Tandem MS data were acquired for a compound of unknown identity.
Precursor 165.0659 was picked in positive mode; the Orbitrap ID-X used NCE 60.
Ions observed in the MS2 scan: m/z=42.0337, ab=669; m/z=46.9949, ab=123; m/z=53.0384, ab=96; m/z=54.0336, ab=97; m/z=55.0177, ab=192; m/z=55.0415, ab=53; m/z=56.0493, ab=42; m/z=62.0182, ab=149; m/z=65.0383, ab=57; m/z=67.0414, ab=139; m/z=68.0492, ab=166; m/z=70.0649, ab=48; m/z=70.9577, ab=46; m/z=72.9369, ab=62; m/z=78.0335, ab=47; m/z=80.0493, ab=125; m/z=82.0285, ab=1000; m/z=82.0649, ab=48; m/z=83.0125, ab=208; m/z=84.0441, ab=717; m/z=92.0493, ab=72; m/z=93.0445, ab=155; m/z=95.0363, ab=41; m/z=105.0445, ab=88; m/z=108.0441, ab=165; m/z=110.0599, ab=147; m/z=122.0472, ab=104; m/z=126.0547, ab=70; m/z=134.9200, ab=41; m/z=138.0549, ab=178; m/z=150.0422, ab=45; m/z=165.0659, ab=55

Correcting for [M+H]+, the parent compound comes out at 165.0659 - 1.0073 = 164.0586 Da.
Formula: C8H8N2O2 | error +0.3 ppm | RDBE 6 | only hit within 5 ppm
Main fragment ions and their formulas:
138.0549 C7H8NO2+, loss of hydrogen cyanide (CHN)
110.0599 C6H8NO+, loss of C2HNO
108.0441 C6H6NO+, loss of C2H3NO
93.0445 C5H5N2+, loss of C3H4O2
80.0493 C5H6N+, loss of C3H3NO2
Substructures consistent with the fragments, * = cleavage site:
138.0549 *c1c(OC)ccn(C)c1=O
110.0599 *c1ccn(C)c(=O)c1*
108.0441 *c1ccn(C)c(=O)c1*
These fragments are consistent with Ricinine, C8H8N2O2 (COc1ccn(C)c(=O)c1C#N).
What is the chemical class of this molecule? Organoheterocyclic compounds > Pyridines and derivatives
